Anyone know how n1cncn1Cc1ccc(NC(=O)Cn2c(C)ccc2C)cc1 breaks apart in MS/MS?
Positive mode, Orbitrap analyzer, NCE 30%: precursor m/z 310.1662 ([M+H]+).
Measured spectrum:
(106.0647, 0.03) "C7H8N+";(108.0803, 1.00) "C7H10N+";(109.0881, 0.06) "C7H11N+";(118.0647, 0.23) "C8H8N+";(136.0754, 0.03) "C8H10NO+";(172.1120, 0.02);(213.1385, 0.07) "C14H17N2+";(241.1336, 0.88) "C15H17N2O+"
